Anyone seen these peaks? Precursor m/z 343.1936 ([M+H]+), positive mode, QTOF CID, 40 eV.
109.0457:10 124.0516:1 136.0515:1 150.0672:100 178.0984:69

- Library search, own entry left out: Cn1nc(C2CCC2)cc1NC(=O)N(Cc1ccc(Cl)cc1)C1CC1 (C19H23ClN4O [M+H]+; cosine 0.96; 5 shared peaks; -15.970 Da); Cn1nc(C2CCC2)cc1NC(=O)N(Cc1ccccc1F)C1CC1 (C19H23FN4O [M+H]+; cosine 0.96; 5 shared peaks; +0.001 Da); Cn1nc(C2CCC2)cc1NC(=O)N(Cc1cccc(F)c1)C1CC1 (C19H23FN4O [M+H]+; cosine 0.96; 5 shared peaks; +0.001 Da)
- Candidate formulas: C19H23FN4O (+2.1 ppm), C14H29F2N2O3P (-6.0 ppm), C18H27FO5 (+6.1 ppm), C15H29ClF2N2O2 (-6.5 ppm), C14H30O9 (-7.8 ppm); 42 CHNOPSFCl formulas within 10 ppm
- Neutral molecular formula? C19H23FN4O
- What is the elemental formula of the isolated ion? C19H24FN4O+
- Tentative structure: Cn1nc(C2CCC2)cc1NC(=O)N(Cc1ccc(F)cc1)C1CC1
- Identified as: 3-(3-cyclobutyl-1-methyl-1H-pyrazol-5-yl)-1-cyclopropyl-1-[(4-fluorophenyl)methyl]urea
